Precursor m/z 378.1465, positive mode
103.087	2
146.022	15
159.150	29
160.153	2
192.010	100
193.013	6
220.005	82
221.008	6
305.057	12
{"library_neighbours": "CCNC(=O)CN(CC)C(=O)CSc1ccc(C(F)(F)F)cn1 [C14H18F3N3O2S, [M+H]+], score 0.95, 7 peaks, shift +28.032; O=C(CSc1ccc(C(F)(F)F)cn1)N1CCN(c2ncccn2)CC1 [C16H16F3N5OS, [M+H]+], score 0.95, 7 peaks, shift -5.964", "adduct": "[M+H]+", "formula": "C16H22F3N3O2S", "precursor_ion": "C16H23F3N3O2S+", "smiles": "C(=O)(CSc1ccc(C(F)(F)F)cn1)N(CC)CC(=O)NC(C)(C)C", "instrument": "Bruker timsTOF Pro 2", "collision_energy": "20/40/60 eV combined", "ccs": "186.9"}
